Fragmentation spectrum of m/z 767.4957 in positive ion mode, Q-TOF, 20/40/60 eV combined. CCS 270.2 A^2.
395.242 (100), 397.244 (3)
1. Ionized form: [2M+Na]+
2. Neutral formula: C21H32N4O2
3. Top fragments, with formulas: 395.242 C21H32N4NaO2+
